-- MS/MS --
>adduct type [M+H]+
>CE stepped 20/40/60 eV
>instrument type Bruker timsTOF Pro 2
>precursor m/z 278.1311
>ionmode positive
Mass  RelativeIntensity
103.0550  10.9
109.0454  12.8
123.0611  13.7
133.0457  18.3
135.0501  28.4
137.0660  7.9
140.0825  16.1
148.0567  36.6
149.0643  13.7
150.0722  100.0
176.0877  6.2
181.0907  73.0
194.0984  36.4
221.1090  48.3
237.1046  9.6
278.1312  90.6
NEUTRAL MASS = 277.1227
CANDIDATE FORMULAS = C6H18ClF2N7O (+3.2 ppm), C8H18F3N3O4 (-4.0 ppm), C14H16FN3O2 (+4.2 ppm); 20 CHNOPSFCl formulas within 10 ppm
FORMULA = C14H16FN3O2
SMILES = Cc1nonc1CN1CCOC(c2cccc(F)c2)C1
